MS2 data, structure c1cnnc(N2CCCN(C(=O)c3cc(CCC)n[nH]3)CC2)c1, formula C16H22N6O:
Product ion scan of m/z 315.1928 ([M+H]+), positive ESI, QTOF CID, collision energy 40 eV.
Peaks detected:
- large [30-100%]: 136.088 [C7H10N3+],137.072 [C7H9N2O+]
- medium [5-30%]: 108.057 [C5H6N3+],122.072 [C6H8N3+],162.103 [C9H12N3+],179.130 [C9H15N4+],194.130 [C10H16N3O+]
- small [0-5%]: 108.032,134.072 [C7H8N3+],166.098 [C8H12N3O+],315.193 [C16H23N6O+]
CCS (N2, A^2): 173.2
